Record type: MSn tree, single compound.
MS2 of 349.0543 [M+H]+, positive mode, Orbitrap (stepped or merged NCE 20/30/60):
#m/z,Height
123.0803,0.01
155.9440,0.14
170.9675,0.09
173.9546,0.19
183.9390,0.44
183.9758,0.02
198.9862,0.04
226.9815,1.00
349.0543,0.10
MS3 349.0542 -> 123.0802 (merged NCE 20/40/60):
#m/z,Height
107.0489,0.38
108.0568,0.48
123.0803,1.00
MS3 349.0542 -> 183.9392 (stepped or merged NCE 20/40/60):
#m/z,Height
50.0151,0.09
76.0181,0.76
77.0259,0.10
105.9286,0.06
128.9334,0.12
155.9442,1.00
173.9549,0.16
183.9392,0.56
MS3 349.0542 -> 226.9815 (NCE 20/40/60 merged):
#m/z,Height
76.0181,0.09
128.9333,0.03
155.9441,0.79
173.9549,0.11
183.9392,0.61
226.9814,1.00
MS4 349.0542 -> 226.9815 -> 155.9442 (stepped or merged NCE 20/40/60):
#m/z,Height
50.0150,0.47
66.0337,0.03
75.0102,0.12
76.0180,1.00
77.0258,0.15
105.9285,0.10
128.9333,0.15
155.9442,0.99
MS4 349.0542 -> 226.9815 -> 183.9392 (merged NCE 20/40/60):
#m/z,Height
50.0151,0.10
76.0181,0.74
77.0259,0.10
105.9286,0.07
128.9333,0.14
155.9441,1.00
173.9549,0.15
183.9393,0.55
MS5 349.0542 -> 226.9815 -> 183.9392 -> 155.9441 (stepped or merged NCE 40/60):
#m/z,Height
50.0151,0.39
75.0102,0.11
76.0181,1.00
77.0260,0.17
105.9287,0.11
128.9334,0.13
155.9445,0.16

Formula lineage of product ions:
C16H18BrN2O2+ -(C8H7BrN2O)-> C8H11O+
C16H18BrN2O2+ -(C10H15NO)-> C6H3BrNO+
C16H18BrN2O2+ -(C8H10O)-> C8H8BrN2O+ -(C3H5NO)-> C5H3BrN+
C16H18BrN2O2+ -(C8H10O)-> C8H8BrN2O+ -(C2H5N)-> C6H3BrNO+ -(CO)-> C5H3BrN+
- Molecular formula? C16H17BrN2O2
- What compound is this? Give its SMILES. Cc1ccc(OCCNC(=O)c2cncc(Br)c2)cc1C
